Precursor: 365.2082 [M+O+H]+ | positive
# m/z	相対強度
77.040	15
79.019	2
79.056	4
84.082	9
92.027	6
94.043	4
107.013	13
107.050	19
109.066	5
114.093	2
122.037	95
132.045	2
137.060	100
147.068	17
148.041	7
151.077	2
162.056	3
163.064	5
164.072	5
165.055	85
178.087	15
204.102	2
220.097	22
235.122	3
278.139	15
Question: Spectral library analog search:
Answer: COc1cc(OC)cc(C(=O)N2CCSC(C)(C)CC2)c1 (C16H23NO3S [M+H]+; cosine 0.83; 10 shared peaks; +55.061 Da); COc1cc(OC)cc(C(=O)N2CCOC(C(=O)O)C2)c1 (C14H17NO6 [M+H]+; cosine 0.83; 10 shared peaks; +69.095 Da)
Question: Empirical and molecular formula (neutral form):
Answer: C19H28N2O4
Question: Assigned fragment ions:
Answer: 165.055 C9H9O3+; 137.060 C8H9O2+; 122.037 C7H6O2+
Question: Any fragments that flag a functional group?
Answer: 77.040 = phenyl
Question: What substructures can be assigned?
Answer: amide, methoxy, tertiary amine, benzene ring, pyrrolidine
Question: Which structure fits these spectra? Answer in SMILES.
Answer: COc1cc(OC)cc(C(=O)N2CC(OC)CC2CN2CCCC2)c1
Question: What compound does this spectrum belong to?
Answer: (2S,4S)-1-(3,5-dimethoxybenzoyl)-4-methoxy-2-[(pyrrolidin-1-yl)methyl]pyrrolidine
Question: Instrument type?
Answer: Bruker timsTOF Pro 2
Question: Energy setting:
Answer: 60 eV
Question: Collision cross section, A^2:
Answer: 191.3
